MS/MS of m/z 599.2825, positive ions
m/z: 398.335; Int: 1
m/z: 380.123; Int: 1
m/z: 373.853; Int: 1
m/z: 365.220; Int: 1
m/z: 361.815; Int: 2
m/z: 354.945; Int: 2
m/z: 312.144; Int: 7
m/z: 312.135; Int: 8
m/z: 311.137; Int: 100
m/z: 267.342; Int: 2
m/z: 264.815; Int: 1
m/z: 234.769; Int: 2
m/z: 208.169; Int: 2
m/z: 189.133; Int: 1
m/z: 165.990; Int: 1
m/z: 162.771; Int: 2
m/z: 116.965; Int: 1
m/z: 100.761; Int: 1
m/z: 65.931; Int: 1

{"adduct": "[2M+Na]+", "formula": "C16H20N2O3", "precursor_ion": "C32H40N4NaO6+", "smiles": "O=C(NCc1cccc2c1CCOC2)N1CC2CC2(O)C1", "instrument": "Bruker timsTOF Pro 2", "collision_energy": "60 eV", "ccs": "225.1"}
